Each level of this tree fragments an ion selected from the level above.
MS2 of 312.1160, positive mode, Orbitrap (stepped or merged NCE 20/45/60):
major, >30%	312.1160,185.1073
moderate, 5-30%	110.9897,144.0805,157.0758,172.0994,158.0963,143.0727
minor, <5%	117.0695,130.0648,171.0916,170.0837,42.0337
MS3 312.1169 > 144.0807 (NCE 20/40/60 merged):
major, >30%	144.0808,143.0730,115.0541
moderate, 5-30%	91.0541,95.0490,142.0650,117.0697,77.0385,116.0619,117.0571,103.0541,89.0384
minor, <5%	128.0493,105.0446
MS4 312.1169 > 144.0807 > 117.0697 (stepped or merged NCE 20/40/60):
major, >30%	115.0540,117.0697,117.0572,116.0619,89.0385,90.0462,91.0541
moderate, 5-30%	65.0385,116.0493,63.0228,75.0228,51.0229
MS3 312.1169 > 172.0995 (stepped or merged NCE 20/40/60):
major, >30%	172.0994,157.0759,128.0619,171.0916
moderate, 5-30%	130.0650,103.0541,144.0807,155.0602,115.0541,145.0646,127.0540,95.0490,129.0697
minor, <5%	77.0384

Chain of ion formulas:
C17H18N3OS+ -(C6H6NOS)-> C11H12N2+
Fragmented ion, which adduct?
[M+H]+
Formula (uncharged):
C17H17N3OS
Please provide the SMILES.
Cn1nccc1-c1ccc(CCNC(=O)c2ccsc2)cc1
Annotated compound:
N-{2-[4-(1-methyl-1H-pyrazol-5-yl)phenyl]ethyl}thiophene-3-carboxamide
